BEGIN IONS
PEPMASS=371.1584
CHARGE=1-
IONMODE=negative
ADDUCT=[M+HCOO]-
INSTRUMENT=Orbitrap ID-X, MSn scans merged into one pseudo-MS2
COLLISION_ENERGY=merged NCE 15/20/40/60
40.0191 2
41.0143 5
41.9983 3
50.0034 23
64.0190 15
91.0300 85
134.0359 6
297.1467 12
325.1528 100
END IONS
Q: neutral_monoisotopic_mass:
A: 326.1604
Q: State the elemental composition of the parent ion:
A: C16H19N8O3-
Q: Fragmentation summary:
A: 325.1528 C15H17N8O-, 91.0300 C5H3N2-, 64.0190 C4H2N-, 50.0034 C3N-, 41.9983 CNO-
Q: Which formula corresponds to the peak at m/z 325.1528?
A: C15H17N8O-
Q: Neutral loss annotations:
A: CH2O2 (formic acid from the adduct) to 325.1528
Q: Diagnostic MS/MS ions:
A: 41.9983 = cyanate
Q: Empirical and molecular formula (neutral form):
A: C15H18N8O
Q: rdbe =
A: 11
Q: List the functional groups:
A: amide, tertiary amine, pyridine, pyrrolidine, imidazole
Q: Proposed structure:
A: CN1CC(NC(=O)c2ccn3nnnc3c2)C(c2cncn2C)C1
